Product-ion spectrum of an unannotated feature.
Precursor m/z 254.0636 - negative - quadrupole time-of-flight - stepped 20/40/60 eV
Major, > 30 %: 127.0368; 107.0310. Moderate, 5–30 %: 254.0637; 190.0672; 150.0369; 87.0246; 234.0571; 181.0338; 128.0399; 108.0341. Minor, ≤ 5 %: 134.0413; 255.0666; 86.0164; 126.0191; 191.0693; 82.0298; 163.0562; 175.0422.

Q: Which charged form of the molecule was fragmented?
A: [M-H]-
Q: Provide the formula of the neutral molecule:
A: C12H11F2NO3
Q: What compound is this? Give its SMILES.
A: N(C(=O)c1cc(F)c(C)cc1F)C1(C(=O)O)CC1
